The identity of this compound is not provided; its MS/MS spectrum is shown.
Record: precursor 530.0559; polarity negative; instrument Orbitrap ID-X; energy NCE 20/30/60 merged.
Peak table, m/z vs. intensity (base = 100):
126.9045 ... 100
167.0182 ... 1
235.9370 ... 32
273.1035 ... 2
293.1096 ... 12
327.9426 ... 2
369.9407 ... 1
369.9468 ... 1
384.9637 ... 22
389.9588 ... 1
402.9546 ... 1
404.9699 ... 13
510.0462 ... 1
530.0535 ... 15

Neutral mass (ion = [M-H]-): 530.0559 + 1.0073 = 531.0632 Da.
The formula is C21H21F3IN3O2 (+0.2 ppm, RDBE 11).
Breaking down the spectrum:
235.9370 C6H4FIN-, loss of C15H16F2N2O2
126.9045 I-, loss of C21H20F3N3O2; iodide
Which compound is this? Cobimetinib, C21H21F3IN3O2, SMILES O=C(c1ccc(F)c(F)c1Nc1ccc(I)cc1F)N1CC(O)(C2CCCCN2)C1.
Can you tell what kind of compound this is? Benzene and substituted derivatives / Benzoic acids and derivatives
